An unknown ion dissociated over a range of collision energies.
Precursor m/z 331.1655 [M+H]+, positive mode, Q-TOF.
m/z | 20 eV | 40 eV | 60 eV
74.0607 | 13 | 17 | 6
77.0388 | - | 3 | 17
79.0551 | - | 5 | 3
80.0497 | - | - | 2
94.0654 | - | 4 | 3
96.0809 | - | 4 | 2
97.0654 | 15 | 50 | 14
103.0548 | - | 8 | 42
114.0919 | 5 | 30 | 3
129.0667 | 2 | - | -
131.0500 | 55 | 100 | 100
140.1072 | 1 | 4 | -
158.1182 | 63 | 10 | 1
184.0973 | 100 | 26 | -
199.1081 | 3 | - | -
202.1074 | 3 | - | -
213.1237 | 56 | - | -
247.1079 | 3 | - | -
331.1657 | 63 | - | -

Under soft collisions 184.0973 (C9H14NO3+) leads; under hard collisions 131.0500 (C9H7O+) leads.
Question: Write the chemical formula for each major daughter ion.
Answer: 213.1237 C10H17N2O3+, 184.0973 C9H14NO3+, 158.1182 C8H16NO2+, 131.0500 C9H7O+, 114.0919 C6H12NO+, 103.0548 C8H7+, 97.0654 C6H9O+, 77.0388 C6H5+
Question: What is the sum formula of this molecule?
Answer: C18H22N2O4
Question: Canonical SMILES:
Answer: O=C(NCc1coc2ccccc12)N1CCOC2(CCCOC2)C1
